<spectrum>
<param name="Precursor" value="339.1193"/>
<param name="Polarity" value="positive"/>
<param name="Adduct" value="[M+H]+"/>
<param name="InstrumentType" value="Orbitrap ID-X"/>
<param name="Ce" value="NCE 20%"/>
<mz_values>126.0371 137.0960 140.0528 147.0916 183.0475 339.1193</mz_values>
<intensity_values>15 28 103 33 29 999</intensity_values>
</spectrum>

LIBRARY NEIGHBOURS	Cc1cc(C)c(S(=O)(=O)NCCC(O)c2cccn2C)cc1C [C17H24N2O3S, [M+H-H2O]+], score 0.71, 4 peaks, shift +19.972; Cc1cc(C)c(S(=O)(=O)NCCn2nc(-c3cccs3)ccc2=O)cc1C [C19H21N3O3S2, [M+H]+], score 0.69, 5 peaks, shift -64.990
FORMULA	C16H22N2O2S2
FRAGMENTS	140.0528 C7H10NS+
SMILES	c1(C)cc(S(=O)(=O)NCCc2sc(C)nc2C)c(C)cc1C
